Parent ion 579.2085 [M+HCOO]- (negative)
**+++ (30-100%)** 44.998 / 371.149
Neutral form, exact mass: 534.2101
Which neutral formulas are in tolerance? C23H45Cl2O5PS (+0.1 ppm), C27H34O11 (+0.3 ppm), C28H38O6S2 (-1.3 ppm), C18H31ClF4N8O4 (+1.9 ppm), C16H35F4N4O9P (+4.7 ppm); 218 CHNOPSFCl formulas within 5 ppm
Predicted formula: C27H34O11
Biosynthetic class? Shikimates and Phenylpropanoids > Lignans
Identity: Styraxlignolide f
Structure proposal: C1OC(=O)C(Cc2ccc(OC)c(OC)c2)C1Cc1ccc(OC2OC(CO)C(O)C(O)C2O)c(OC)c1
Instrument: Orbitrap ID-X
CE: NCE 30
